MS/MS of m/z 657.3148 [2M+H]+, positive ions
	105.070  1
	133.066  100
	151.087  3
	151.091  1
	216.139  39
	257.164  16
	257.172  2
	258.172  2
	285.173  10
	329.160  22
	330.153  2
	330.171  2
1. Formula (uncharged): C17H20N4O3
2. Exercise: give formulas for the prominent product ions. 329.160 C17H21N4O3+; 285.173 C16H21N4O+; 216.139 C14H18NO+; 133.066 C9H9O+
3. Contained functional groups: carboxylic acid; amide; benzene ring; piperidine
4. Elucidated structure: Cc1ccc(C(=O)N2CCCC(n3cc(C(=O)O)nn3)C2)cc1C
5. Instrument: Bruker timsTOF Pro 2
6. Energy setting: 40 eV
7. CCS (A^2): 243.5
